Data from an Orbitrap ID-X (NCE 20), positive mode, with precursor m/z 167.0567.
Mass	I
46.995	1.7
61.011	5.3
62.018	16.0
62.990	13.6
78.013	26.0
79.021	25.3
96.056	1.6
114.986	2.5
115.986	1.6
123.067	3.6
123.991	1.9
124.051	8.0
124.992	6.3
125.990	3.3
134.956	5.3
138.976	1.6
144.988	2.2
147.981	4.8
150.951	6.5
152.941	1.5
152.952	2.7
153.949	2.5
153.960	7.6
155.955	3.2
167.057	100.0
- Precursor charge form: [M+H]+
- Determine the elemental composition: C6H6N4O2
- Fragment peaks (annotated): 123.067 C5H7N4+
- To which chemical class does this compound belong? Purines and purine derivatives
- Biosynthetic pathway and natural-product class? Alkaloids / Pseudoalkaloids
- Suggested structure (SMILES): Cn1c(=O)[nH]c(=O)c2[nH]cnc21
- Compound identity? 3-Methylxanthine
- Which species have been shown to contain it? Symplegma rubra
